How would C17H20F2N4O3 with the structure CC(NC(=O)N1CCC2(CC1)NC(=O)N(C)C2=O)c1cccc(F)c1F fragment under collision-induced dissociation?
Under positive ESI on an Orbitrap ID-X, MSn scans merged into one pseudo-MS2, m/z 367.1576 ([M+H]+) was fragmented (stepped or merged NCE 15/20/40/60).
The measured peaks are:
56.0131 (28, C2H2NO+), 110.0600 (20, C6H8NO+), 112.0756 (15, C6H10NO+), 153.0658 (29, C7H9N2O2+), 184.1080 (100, C8H14N3O2+), 210.0874 (68, C9H12N3O3+), 227.1138 (51, C9H15N4O3+)
